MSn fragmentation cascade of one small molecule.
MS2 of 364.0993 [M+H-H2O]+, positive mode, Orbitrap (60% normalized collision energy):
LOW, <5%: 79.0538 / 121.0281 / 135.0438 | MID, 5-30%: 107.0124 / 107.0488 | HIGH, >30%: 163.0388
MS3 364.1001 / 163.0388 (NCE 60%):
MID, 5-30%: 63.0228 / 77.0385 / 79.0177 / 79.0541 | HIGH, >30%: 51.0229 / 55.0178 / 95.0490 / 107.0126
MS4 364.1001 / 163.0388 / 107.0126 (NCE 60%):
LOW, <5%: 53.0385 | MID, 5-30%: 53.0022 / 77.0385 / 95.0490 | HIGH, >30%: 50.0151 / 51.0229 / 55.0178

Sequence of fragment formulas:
C21H18NO3S+, minus C12H11NS gives C9H7O3+, minus C3H4O gives C6H3O2+
Question: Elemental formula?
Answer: C21H19NO4S
Question: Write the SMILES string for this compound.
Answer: O=C(NCC(O)c1ccc(-c2cccs2)cc1)c1cccc2c1OCCO2
